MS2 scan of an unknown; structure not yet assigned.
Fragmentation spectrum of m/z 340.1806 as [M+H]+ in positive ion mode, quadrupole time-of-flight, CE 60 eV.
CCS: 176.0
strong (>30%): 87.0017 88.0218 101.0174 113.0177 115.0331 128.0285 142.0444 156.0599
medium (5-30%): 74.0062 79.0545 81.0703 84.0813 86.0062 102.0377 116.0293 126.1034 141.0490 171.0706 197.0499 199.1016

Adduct [M+H]+ -> M = 340.1806 - 1.0073 = 339.1733 Da
Searched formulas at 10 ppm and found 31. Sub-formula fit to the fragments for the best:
C15H25N5O2S +1.3 ppm, 100%
C10H26ClN9S +3.8 ppm, 97%
C13H24F3N5S +8.5 ppm, 100%
Peak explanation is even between C15H25N5O2S and C13H24F3N5S. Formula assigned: C15H25N5O2S (+1.3 ppm, RDBE 6).
Key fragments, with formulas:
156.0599 C6H10N3S+, loss of C9H16N2O2
142.0444 C5H8N3S+, loss of C10H18N2O2
128.0285 C4H6N3S+, loss of C11H20N2O2
113.0177 C4H5N2S+, loss of C11H21N3O2
101.0174 C3H5N2S+, loss of C12H21N3O2
87.0017 C2H3N2S+, loss of C13H23N3O2
81.0703 C6H9+, loss of C9H17N5O2S
Annotated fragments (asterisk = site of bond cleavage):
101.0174 *c1nc(C)ns1
87.0017 *c1nsc(*)n1
81.0703 *C1CCC(*)CC1
Match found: C15H25N5O2S / s1nc(C)nc1N1CCCN(C(=O)NC2CCC(O)CC2)CC1
